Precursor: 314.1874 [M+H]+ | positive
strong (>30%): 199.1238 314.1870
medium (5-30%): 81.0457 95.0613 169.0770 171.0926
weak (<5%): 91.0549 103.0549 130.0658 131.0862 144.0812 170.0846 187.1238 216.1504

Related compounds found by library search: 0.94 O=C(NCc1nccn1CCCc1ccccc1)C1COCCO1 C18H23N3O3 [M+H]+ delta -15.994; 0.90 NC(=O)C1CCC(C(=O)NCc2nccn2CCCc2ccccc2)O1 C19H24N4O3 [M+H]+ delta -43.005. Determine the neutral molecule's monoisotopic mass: 313.1790. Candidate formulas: C11H23N9S (+1.3 ppm), C18H23N3O2 (+3.5 ppm), C15H27N3O2S (-7.3 ppm); 26 CHNOPSFCl formulas within 10 ppm. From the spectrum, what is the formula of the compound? C18H23N3O2. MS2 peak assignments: 199.1238 C13H15N2+; 187.1238 C12H15N2+; 95.0613 C5H7N2+; 91.0549 C7H7+; 81.0457 C4H5N2+. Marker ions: 91.0549 = benzyl/tropylium. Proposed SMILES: O=C(NCc1nccn1CCCc1ccccc1)C1CCCO1. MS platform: Bruker timsTOF Pro 2. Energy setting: stepped 20/40/60 eV. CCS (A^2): 173.0.
